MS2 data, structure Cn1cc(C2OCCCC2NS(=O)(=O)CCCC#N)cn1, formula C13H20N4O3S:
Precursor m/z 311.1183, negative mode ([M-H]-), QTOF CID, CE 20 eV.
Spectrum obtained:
180.114,"14.9" <C9H14N3O->
244.076,"62.7" <C9H14N3O3S->
258.092,"19.1" <C10H16N3O3S->
259.090,"2.4"
270.092,"4.6" <C11H16N3O3S->
311.118,"100.0" <C13H19N4O3S->
